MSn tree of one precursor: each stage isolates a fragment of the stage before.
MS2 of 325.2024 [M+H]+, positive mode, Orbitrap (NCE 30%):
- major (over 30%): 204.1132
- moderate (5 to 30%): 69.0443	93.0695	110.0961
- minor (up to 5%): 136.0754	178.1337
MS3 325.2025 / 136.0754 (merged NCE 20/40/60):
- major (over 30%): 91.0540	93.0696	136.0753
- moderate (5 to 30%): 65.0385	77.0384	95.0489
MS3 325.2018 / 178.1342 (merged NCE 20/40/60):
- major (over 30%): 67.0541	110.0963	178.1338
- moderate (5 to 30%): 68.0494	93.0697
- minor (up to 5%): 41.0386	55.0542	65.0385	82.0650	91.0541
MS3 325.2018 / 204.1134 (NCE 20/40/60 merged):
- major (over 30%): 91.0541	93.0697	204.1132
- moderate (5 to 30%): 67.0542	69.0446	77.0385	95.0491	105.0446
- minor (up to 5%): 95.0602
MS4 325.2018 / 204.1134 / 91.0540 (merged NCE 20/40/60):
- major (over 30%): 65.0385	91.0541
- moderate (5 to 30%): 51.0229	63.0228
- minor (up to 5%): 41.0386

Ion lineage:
C19H25N4O+, minus C11H15N3 gives C8H10NO+
C19H25N4O+, minus C9H9NO gives C10H16N3+
C19H25N4O+, minus C8H11N gives C11H14N3O+, minus C4H7N3O gives C7H7+
{"formula": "C19H24N4O", "smiles": "Cc1ccc(NC(=O)N2C3CCC2CC(n2cccn2)C3)cc1C"}
